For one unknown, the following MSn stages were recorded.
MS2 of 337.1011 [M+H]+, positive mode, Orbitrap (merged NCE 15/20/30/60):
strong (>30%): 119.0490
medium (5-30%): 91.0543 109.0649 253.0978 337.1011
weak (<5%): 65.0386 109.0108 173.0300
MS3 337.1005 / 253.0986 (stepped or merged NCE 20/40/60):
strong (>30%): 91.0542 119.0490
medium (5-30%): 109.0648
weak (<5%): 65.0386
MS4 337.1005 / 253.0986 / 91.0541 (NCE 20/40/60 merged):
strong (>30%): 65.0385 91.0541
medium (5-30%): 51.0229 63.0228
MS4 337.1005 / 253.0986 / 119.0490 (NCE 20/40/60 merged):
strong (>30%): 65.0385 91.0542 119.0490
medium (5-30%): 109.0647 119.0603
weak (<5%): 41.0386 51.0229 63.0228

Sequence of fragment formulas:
C19H17N2O2S+, minus C4H4S gives C15H13N2O2+, minus C8H6N2O2 gives C7H7+
C19H17N2O2S+, minus C4H4S gives C15H13N2O2+, minus C7H6N2O gives C8H7O+
Question: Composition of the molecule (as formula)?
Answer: C19H16N2O2S
Question: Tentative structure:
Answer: Cc1cccc(C(=O)N2N=C(c3ccco3)CC2c2cccs2)c1
